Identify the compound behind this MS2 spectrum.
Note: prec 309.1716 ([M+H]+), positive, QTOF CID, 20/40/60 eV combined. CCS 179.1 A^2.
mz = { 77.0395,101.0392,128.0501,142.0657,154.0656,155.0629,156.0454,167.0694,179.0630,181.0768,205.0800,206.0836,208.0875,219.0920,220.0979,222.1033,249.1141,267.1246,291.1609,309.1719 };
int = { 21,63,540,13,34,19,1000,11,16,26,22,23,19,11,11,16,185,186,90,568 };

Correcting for [M+H]+, the parent compound comes out at 309.1716 - 1.0073 = 308.1643 Da.
Filtering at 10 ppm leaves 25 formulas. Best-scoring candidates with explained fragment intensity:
C10H22ClFN8 +1.1 ppm, 53%
C18H20N4O +2.0 ppm, 97%
C8H18F2N10O +3.3 ppm, 94%
C14H28O5S -4.6 ppm, 45%
C11H17FN10 +7.0 ppm, 49%
Parsimony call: C18H20N4O (+2.0 ppm, RDBE 11) beats C8H18F2N10O, which covers the fragments equally but needs more heteroatom kinds.
With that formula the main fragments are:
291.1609 C18H19N4+, loss of water (H2O)
267.1246 C15H15N4O+, loss of propene (C3H6)
249.1141 C15H13N4+, loss of C3H8O
156.0454 C10H6NO+, loss of C8H15N3
128.0501 C9H6N+, loss of C9H15N3O
With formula C18H20N4O, the structure that explains the spectrum is CC(C)n1nc(C)c(NC(=O)c2cccc3cccnc23)c1C.
